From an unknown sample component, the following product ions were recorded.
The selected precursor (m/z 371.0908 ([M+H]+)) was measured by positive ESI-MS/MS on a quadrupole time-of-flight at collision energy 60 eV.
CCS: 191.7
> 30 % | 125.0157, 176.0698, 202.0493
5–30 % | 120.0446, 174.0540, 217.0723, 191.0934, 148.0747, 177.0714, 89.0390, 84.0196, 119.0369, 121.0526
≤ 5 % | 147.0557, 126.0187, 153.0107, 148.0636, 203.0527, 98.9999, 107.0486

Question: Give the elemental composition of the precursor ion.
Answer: C18H16ClN4O3+
Question: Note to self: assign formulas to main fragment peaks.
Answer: 217.0723 C10H9N4O2+, 191.0934 C9H11N4O+, 153.0107 C8H6ClO+, 125.0157 C7H6Cl+, 89.0390 C7H5+
Question: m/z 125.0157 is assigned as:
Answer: C7H6Cl+
Question: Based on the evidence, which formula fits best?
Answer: C18H15ClN4O3
Question: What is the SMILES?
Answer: COc1ccccc1-c1nnc(NC(=O)C2Cc3cc(Cl)ccc3O2)[nH]1
Question: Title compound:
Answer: 5-chloro-N-[5-(2-methoxyphenyl)-4H-1,2,4-triazol-3-yl]-2,3-dihydro-1-benzofuran-2-carboxamide
